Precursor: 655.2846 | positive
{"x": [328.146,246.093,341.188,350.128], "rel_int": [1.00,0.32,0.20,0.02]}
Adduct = [2M+H]+
Formula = C18H18FN3O2
Groups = amide, benzene ring, pyrrolidine, furan, pyrazole, aryl fluoride
Smiles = Cc1c(C(=O)N2CCCC2c2cnn(C)c2)oc2ccc(F)cc12
Instrument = Bruker timsTOF Pro 2
Collision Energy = 20 eV
Ccs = 247.4
